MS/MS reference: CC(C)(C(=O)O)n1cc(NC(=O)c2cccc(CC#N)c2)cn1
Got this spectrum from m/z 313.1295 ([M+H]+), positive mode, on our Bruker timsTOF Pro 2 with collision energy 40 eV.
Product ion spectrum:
idx	Ion m/z	Abundance	annotation
1	144.045	100	C9H6NO+
2	116.050	15	C8H6N+
3	227.093	15	C12H11N4O+
4	267.125	8	C15H15N4O+
5	200.082	2	C11H10N3O+
CCS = 182.8
